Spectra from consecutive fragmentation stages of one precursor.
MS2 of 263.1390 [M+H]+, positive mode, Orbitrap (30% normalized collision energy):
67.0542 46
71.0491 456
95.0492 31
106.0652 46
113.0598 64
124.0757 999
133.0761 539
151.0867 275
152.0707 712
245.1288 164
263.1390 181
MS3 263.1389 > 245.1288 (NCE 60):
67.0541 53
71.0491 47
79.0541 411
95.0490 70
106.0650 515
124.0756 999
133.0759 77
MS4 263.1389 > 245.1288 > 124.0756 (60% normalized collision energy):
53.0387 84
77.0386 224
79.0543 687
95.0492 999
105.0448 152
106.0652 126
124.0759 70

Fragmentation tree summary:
C14H19N2O3+ -(H2O)-> C14H17N2O2+ -(C7H7NO)-> C7H10NO+
Q: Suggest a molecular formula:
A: C14H18N2O3
Q: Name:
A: 2-[3-(4,6-dimethylpyridine-2-amido)cyclobutyl]acetic acid
Q: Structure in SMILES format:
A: Cc1cc(C)nc(C(=O)NC2CC(CC(=O)O)C2)c1
